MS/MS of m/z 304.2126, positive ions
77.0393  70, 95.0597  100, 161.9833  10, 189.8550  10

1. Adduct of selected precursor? [M+H]+
2. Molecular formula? C16H25N5O
3. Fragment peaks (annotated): 95.0597 C5H7N2+
4. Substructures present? secondary amine, imidazole, pyrazole
5. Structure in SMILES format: Cc1nn(C)c(C)c1C1OCCC1CNCc1nccn1C
6. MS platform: Bruker timsTOF Pro 2
7. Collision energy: 40 eV
8. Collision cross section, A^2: 243.6
